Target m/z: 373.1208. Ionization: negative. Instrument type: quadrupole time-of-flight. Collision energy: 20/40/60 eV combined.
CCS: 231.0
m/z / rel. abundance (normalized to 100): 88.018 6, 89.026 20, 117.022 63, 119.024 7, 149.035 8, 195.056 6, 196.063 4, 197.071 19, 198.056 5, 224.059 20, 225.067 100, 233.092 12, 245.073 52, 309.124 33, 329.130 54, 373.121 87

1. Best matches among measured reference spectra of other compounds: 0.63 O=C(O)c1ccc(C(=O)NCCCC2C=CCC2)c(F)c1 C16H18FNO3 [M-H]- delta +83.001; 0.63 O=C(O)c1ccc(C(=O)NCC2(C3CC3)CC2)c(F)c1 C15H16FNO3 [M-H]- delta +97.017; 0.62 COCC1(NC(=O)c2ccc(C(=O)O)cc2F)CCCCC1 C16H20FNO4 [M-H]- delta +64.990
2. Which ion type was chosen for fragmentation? [M-H]-
3. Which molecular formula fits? C19H19FN2O5
4. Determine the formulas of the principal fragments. 329.130 C18H18FN2O3-, 245.073 C13H10FN2O2-, 225.067 C13H9N2O2-
5. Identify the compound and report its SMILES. O=C(O)c1ccc(C(=O)NCc2ccnc(OC3CCOCC3)c2)c(F)c1
